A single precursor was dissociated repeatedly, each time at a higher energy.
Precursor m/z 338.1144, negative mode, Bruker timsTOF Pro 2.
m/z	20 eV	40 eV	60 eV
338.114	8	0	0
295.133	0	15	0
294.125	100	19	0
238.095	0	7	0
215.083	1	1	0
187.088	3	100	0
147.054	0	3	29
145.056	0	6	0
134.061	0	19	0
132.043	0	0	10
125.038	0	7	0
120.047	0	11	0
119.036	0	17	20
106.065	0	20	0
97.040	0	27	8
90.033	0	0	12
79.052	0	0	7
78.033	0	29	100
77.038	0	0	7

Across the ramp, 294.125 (C17H16N3O2-) is the base peak at the low end and 78.033 (C5H4N-) at the high end.
What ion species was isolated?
[M-H]-
What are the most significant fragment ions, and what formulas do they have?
294.125 C17H16N3O2-, 134.061 C8H8NO-, 90.033 C6H4N-, 78.033 C5H4N-
Empirical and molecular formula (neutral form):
C18H17N3O4
Structure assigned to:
5-[(1-benzyl-2-oxopyrrolidin-3-yl)carbamoyl]pyridine-2-carboxylic acid
Annotation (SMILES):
O=C(NC1CCN(Cc2ccccc2)C1=O)c1ccc(C(=O)O)nc1
